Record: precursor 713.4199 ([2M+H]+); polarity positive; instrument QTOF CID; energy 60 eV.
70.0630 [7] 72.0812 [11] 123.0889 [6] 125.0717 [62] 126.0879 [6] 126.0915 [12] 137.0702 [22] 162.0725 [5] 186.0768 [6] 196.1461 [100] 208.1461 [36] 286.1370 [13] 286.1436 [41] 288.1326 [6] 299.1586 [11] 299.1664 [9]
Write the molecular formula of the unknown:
C17H24N8O
Report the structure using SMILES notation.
CCN1CCOC(CNc2ncnc3c2cnn3C)C1c1cncn1C
